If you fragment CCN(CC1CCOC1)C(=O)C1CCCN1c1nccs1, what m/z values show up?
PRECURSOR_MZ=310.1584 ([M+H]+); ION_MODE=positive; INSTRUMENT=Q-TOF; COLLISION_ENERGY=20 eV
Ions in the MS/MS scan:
153.0489;82
181.0438;100
183.0404;6
310.1589;41
Collision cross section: 163.2
